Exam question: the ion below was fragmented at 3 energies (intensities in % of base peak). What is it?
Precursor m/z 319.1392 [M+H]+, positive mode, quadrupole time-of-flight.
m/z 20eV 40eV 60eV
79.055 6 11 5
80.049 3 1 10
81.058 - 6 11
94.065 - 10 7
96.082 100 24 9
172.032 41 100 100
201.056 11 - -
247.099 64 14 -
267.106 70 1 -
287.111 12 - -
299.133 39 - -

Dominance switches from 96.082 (C6H10N+) to 172.032 (C6H4F2N3O+) across the collision energy range.
{"fragments": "299.133 C13H17F2N4O2+, 287.111 C12H14F3N4O+, 247.099 C12H12FN4O+, 172.032 C6H4F2N3O+, 96.082 C6H10N+, 80.049 C5H6N+, 79.055 C6H7+", "formula": "C13H17F3N4O2", "smiles": "COCC1=CCN(C(=O)Nc2cn(C)nc2C(F)(F)F)CC1", "name": "4-(methoxymethyl)-N-[1-methyl-3-(trifluoromethyl)-1H-pyrazol-4-yl]-1,2,3,6-tetrahydropyridine-1-carboxamide"}
